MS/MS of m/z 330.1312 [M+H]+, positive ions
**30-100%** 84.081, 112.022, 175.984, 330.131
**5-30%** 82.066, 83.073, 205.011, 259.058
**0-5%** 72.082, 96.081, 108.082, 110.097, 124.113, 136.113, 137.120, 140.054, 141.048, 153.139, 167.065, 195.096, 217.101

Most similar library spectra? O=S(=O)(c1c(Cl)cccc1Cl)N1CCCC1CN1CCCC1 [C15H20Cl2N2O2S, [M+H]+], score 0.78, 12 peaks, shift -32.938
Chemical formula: C14H23N3O2S2
Which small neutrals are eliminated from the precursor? C4H9N (pyrrolidine) to 259.058
Which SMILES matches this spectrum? C1CN(S(=O)(=O)c2cnc(CC)s2)CC1CN1CCCC1
Library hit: 2-ethyl-5-({3-[(pyrrolidin-1-yl)methyl]pyrrolidin-1-yl}sulfonyl)-1,3-thiazole
MS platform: Bruker timsTOF Pro 2
Energy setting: 40 eV
CCS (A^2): 174.7
